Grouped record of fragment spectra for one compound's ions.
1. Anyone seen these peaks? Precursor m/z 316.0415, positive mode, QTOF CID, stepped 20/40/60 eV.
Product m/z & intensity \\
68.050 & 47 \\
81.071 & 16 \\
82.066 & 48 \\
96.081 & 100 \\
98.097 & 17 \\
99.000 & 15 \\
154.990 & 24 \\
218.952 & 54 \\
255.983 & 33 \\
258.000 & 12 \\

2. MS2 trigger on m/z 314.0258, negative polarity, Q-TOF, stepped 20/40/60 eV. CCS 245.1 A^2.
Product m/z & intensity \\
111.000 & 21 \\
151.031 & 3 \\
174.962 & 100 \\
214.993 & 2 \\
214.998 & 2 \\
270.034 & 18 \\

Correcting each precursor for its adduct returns 315.0342 from 316.0415 as [M+H]+, 315.0331 from 314.0258 as [M-H]-.
Question: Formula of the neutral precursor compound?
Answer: C13H14ClNO4S
Question: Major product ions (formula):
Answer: from the [M+H]+ precursor, 255.983 C10H7ClNO3S+; 218.952 C7H4ClO4S+; 96.081 C6H10N+; 82.066 C5H8N+; 68.050 C4H6N+
Question: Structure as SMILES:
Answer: C=CCN(C1CC1)S(=O)(=O)c1cc(Cl)ccc1C(=O)O
